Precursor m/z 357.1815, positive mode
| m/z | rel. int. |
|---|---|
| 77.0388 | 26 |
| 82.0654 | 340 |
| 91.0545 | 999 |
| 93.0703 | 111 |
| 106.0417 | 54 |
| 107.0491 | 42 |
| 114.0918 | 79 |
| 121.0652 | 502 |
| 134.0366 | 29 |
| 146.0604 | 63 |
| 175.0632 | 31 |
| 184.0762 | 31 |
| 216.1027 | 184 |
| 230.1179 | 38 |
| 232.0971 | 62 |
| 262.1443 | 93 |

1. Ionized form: [M+H]+
2. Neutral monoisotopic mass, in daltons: 356.1736
3. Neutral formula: C20H24N2O4
4. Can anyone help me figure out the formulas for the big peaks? 216.1027 C13H14NO2+; 121.0652 C8H9O+; 93.0703 C7H9+; 91.0545 C7H7+; 82.0654 C5H8N+
5. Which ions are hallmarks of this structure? 91.0545 = benzyl/tropylium
6. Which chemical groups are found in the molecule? amide, methoxy, benzene ring, pyridine, pyrrolidine
7. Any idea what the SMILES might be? COc1ccccc1CC(=O)N1CC(OC)CC1COc1cccnc1
8. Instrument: Bruker timsTOF Pro 2
9. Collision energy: 60 eV
10. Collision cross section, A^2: 176.8
